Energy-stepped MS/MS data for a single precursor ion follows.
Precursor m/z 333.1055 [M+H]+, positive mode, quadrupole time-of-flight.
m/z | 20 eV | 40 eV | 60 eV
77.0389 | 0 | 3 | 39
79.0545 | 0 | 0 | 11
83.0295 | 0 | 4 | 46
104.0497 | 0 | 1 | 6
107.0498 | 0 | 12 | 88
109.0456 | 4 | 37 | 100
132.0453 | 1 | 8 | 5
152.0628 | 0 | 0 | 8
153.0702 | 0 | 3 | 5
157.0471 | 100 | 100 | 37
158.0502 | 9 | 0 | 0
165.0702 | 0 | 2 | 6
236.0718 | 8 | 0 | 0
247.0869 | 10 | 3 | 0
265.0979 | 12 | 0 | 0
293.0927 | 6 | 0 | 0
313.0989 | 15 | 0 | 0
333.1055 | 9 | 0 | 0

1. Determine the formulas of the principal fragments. 313.0989 C17H14FN2O3+; 157.0471 C8H7F2O+; 79.0545 C6H7+; 77.0389 C6H5+
2. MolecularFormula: C17H14F2N2O3
3. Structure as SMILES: c12ccccc1onc2CC(=O)NCc1cccc(OC(F)F)c1
